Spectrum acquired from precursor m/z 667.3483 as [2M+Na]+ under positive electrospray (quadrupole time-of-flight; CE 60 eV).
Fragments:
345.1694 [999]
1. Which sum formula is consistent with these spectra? C19H22N4O
2. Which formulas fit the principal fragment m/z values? 345.1694 C19H22N4NaO+
